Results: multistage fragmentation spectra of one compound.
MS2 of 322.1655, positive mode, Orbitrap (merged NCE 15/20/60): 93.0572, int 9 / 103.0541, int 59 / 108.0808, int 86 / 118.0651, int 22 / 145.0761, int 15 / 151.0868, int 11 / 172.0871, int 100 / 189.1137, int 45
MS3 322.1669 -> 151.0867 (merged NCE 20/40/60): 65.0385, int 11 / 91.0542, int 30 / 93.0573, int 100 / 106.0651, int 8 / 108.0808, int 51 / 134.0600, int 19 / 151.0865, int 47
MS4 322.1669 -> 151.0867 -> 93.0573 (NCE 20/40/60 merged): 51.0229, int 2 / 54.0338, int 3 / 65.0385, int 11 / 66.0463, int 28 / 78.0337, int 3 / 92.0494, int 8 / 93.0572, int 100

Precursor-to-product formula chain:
C18H20N5O+ -(C10H9N3)-> C8H11N2O+ -(C2H4NO)-> C6H7N+
So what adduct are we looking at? [M+H]+. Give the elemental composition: C18H19N5O. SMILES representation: Cc1cccc(NC(=O)NC(Cn2nccn2)c2ccccc2)c1.
